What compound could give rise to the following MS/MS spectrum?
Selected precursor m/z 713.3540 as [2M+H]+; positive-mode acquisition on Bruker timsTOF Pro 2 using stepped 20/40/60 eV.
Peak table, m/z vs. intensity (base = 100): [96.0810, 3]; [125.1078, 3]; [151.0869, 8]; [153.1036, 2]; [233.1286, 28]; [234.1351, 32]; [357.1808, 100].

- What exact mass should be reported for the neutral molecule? 356.1736
- Formula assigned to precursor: C40H49N4O8+
- Peak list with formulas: 357.1808 C20H25N2O4+; 233.1286 C13H17N2O2+; 151.0869 C8H11N2O+
- Fragment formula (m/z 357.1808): C20H25N2O4+
- what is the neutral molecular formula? C20H24N2O4
- Sum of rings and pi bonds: 10
- Detected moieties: amide; methoxy; tertiary amine; benzene ring; pyrrolidine; furan
- SMILES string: COc1ccccc1OCc1ccc(C(=O)N2CC3CCN(C)C3C2)o1
- Exam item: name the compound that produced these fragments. rac-(3aR,6aR)-5-{5-[(2-methoxyphenoxy)methyl]furan-2-carbonyl}-1-methyl-octahydropyrrolo[3,4-b]pyrrole
